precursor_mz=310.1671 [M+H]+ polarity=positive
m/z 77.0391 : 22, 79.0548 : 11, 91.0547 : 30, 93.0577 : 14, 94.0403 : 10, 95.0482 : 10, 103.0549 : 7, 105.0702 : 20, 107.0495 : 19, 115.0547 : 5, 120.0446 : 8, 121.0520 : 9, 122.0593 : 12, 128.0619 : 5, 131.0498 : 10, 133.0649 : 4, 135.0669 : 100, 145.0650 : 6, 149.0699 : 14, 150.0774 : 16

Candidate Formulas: C17H19N5O (+2.8 ppm), C17H27NS2 (+4.3 ppm), C9H23N7O3S (+4.9 ppm), C16H23NO5 (+7.1 ppm), C11H24ClN5O3 (+9.9 ppm); 21 CHNOPSFCl formulas within 10 ppm
Formula: C17H19N5O
Diagnostic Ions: 91.0547 = benzyl/tropylium, 77.0391 = phenyl
Smiles: Cc1nnc2ccc(NCc3ccccc3OCC3CC3)nn12
Instrument: Bruker timsTOF Pro 2
Collision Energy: 60 eV
Ccs: 178.6
